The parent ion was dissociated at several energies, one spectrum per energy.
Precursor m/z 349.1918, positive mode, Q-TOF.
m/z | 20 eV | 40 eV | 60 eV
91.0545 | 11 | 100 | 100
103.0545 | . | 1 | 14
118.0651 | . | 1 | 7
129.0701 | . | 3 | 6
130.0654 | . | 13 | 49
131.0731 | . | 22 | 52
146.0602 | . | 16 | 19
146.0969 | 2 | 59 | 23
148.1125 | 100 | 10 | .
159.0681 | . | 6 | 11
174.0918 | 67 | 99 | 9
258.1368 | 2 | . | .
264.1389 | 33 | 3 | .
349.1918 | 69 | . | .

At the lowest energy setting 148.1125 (C10H14N+) is the base peak; at the highest, 91.0545 (C7H7+) is.
Adduct: [M+H]+
Formula: C22H24N2O2
Smiles: CCOc1cccc2[nH]cc(CC(=O)N(Cc3ccccc3)C3CC3)c12
